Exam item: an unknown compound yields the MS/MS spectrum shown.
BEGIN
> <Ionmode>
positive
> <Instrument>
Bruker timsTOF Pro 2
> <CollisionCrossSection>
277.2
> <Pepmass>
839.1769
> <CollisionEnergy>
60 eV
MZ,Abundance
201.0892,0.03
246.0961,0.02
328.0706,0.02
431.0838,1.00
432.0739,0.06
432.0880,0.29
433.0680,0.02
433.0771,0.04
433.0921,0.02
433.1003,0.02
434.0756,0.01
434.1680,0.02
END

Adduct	[2M+Na]+
Formula	C22H17FN2O3S
Groups	amide; lactam; benzene ring; piperazine; thiophene; aryl fluoride
Smiles	O=C1NCCN(C(=O)c2cc3c(s2)-c2ccccc2OC3)C1c1ccccc1F
